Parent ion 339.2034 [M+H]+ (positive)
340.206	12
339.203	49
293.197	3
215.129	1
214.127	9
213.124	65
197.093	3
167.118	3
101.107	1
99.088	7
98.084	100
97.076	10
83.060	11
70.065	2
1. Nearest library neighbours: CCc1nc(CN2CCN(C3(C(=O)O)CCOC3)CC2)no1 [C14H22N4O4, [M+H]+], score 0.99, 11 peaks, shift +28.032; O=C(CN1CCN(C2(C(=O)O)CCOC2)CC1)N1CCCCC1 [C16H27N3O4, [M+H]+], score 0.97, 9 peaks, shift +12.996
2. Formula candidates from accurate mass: C9H23F5N8 (-1.4 ppm), C16H26N4O4 (+2.1 ppm), C14H31FN4S2 (-3.8 ppm); 26 CHNOPSFCl formulas within 10 ppm
3. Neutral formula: C16H26N4O4
4. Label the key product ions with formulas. 213.124 C10H17N2O3+, 98.084 C5H10N2+, 83.060 C4H7N2+
5. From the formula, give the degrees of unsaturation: 6
6. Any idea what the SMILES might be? CC(C)(C)c1nc(CN2CCN(C3(C(=O)O)CCOC3)CC2)no1
7. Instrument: Bruker timsTOF Pro 2
8. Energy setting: stepped 20/40/60 eV
9. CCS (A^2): 185.7
